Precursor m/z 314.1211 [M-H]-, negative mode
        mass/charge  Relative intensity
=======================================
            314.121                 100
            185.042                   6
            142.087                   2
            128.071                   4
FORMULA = C15H19F2NO4
SMILES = O=C(O)CCCN1CCOC(c2ccc(OC(F)F)cc2)C1
INSTRUMENT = Orbitrap ID-X
COLLISION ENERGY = NCE 20%
